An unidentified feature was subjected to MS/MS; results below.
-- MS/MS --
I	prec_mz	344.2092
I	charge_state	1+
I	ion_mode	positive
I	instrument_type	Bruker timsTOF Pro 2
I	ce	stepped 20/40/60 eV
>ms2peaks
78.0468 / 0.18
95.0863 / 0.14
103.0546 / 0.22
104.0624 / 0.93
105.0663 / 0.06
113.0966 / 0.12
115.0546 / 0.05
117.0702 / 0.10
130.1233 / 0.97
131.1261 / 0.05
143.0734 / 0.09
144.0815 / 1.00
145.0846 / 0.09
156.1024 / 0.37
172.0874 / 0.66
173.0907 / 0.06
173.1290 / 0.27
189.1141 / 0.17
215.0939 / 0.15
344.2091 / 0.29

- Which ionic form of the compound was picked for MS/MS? [M+H]+
- Based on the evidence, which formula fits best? C18H25N5O2
- Canonical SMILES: CC(NC(=O)NCCC1CCCCO1)c1ccc(-n2ccnn2)cc1
